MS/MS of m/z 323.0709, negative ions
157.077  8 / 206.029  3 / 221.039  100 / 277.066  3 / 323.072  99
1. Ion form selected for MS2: [M-H]-
2. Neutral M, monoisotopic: 324.0780
3. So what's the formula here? C14H16N2O5S
4. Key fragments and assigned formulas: 221.039 C10H9N2O2S-; 206.029 C10H8NO2S-
5. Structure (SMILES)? Cc1cnc2c(S(=O)(=O)NCC(C)(O)C(=O)O)cccc2c1
6. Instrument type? Bruker timsTOF Pro 2
7. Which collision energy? 20 eV
8. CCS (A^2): 169.5
